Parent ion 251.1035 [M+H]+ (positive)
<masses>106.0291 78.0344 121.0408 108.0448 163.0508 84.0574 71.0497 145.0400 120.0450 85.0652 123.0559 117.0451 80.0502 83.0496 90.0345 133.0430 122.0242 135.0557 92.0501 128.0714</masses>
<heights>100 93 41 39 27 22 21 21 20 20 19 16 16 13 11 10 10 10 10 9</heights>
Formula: C12H14N2O4
What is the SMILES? O=C(NCC1CCCO1)c1ccnc(C(=O)O)c1
Instrument: Bruker timsTOF Pro 2
Collision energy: 40 eV
CCS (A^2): 162.9
